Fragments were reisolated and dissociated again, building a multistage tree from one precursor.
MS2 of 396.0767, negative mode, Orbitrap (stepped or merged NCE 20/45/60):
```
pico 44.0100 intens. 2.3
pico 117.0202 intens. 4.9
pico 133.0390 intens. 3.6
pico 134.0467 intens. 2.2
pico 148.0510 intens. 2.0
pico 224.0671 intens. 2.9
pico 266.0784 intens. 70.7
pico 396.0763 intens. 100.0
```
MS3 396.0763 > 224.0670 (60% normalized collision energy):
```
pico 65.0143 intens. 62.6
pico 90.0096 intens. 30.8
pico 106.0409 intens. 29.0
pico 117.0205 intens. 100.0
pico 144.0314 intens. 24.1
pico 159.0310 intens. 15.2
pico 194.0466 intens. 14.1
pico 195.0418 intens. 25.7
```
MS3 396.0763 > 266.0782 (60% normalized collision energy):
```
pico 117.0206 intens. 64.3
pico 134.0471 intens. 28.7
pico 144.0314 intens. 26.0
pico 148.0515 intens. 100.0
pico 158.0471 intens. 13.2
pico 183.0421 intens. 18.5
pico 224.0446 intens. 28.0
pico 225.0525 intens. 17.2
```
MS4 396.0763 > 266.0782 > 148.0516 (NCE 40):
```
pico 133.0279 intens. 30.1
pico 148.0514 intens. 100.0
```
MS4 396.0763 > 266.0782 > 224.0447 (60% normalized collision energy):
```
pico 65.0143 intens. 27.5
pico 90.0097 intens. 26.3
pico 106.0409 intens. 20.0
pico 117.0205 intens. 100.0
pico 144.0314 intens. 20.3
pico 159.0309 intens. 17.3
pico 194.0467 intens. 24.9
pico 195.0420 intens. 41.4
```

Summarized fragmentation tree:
C18H12ClFN7O- -(C6H4ClF)-> C12H8N7O- -(C5H2N4)-> C7H6N3O-
C18H12ClFN7O- -(C6H4ClF)-> C12H8N7O- -(C2H4N)-> C10H4N6O-
ADDUCT	[M-H]-
FORMULA	C18H13ClFN7O
SMILES	C1(=O)CC(c2ccc(F)cc2Cl)c2c(C)nn(-c3ncnc4nc[nH]c34)c2N1
NAME	TM-N1324
